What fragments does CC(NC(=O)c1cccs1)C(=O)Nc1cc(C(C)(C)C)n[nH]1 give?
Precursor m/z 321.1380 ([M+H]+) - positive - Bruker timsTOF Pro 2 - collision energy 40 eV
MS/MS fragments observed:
strong (>30%): 110.990 140.119
medium (5-30%): 84.056 154.033
weak (<5%): 232.090
CCS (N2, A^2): 182.7
